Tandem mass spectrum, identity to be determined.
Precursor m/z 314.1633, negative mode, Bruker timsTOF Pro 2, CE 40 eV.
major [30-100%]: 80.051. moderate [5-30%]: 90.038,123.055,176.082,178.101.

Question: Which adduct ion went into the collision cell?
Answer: [M-H]-
Question: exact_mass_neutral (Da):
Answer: 315.1695
Question: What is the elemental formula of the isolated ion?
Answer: C16H20N5O2-
Question: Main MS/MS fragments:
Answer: 176.082 C9H10N3O-, 123.055 C6H7N2O-, 80.051 C5H6N-
Question: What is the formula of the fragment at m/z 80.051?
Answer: C5H6N-
Question: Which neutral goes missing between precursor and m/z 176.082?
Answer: C7H10N2O
Question: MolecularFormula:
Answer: C16H21N5O2
Question: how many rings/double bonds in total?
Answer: 9
Question: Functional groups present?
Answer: amide, lactam, pyrazole
Question: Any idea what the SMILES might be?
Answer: Cc1cc[nH]c1C(=O)NCC1CC(=O)N(C)C1c1cnn(C)c1
